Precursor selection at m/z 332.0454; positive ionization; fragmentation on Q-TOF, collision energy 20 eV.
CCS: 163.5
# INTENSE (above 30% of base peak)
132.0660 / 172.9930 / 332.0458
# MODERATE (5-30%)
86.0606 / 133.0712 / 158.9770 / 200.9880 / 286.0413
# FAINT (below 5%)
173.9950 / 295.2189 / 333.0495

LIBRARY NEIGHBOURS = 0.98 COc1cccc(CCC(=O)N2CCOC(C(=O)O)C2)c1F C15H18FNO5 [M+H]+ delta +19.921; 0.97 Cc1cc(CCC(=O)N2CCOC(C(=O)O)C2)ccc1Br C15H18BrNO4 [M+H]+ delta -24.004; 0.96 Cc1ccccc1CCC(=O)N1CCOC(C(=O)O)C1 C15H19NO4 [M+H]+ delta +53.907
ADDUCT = [M+H]+
FORMULA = C14H15Cl2NO4
PRECURSOR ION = C14H16Cl2NO4+
FRAGMENTS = 286.0413 C13H14Cl2NO2+, 200.9880 C9H7Cl2O+, 172.9930 C8H7Cl2+, 158.9770 C7H5Cl2+, 132.0660 C5H10NO3+, 86.0606 C4H8NO+
SMILES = O=C(O)C1CN(C(=O)CCc2ccc(Cl)cc2Cl)CCO1
